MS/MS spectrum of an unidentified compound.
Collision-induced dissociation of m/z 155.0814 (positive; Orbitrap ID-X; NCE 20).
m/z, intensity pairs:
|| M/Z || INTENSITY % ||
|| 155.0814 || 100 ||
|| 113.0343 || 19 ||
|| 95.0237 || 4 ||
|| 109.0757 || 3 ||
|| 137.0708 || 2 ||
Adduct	[M+H]+
Formula	C7H10N2O2
Groups	carboxylic acid; imidazole
Smiles	CC(C)n1cnc(C(=O)O)c1
